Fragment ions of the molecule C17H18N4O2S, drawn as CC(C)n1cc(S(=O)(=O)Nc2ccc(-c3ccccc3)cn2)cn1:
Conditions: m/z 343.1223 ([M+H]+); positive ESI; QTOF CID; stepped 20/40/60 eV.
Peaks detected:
115.055 10
130.066 6
130.992 19
143.074 40
169.077 21
170.085 100
173.039 10
343.123 80
CCS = 187.2
